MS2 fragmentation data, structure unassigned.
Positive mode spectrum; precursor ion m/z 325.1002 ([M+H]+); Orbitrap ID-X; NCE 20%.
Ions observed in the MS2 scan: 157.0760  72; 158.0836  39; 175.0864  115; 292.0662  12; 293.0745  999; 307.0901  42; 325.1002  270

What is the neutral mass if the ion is [M+H]+? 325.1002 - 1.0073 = 324.0929 Da.
Accurate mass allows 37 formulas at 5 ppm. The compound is C18H16N2O2S (-1.0 ppm, 12 rings plus double bonds).
Reading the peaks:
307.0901 C18H15N2OS+, loss of water (H2O)
293.0745 C17H13N2OS+, loss of methanol (CH4O)
158.0836 C10H10N2+, loss of C8H7O2S
157.0760 C10H9N2+, loss of C8H8O2S
Pretty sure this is COC(=O)c1ccccc1SCc1nc2ccccc2nc1C - formula checks out as C18H16N2O2S.
